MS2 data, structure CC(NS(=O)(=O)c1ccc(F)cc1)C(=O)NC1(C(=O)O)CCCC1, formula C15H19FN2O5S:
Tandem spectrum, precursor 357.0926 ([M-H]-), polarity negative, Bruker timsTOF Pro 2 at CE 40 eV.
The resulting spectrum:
313.103 2 C14H18FN2O3S-
245.041 7 C9H10FN2O3S-
200.018 18
197.094 4 C9H13N2O3-
174.003 55 C6H5FNO2S-
158.992 100 C6H4FO2S-
153.104 3 C8H13N2O-
128.071 64 C6H10NO2-
110.041 5
95.030 46 C6H4F-
Ion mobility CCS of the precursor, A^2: 188.3
